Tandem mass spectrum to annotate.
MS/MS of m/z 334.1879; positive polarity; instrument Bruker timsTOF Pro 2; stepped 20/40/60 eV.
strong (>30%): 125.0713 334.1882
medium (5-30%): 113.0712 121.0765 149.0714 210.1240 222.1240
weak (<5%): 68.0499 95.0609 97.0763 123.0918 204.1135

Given [M+H]+, one obtains M = 334.1879 - 1.0073 = 333.1806 Da.
Taking C16H23N5O3 from the 23 candidates at 10 ppm (+1.6 ppm error, RDBE 8).
Given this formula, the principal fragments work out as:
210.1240 C10H16N3O2+, loss of C6H8N2O
149.0714 C8H9N2O+, loss of C8H15N3O2
125.0713 C6H9N2O+, loss of C10H15N3O2
121.0765 C7H9N2+, loss of C9H15N3O3
113.0712 C5H9N2O+, loss of C11H15N3O2
Matched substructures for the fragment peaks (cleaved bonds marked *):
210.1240 *NC(=O)c1c2c(nn1C)C(C)OC(C)C2
125.0713 *Cc1cn(C)nc1OC
113.0712 *c1cn(C)nc1OC
Best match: COc1nn(C)cc1CNC(=O)c1c2c(nn1C)C(C)OC(C)C2 [C16H23N5O3]
